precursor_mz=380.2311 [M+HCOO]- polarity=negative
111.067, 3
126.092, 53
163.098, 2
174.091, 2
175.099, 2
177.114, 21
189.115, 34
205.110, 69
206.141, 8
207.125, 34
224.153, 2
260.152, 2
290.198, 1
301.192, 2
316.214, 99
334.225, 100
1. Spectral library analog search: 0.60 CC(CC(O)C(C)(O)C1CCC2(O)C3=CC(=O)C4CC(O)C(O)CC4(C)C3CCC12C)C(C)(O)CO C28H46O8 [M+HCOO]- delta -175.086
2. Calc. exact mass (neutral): 335.2321
3. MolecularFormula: C17H29N5O2
4. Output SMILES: N(CC1CC(c2nnc(N(C)C)[nH]2)CC1O)C(=O)C1CC(C)(C)C1
5. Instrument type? Bruker timsTOF Pro 2
6. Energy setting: 40 eV
7. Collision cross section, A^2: 197.8
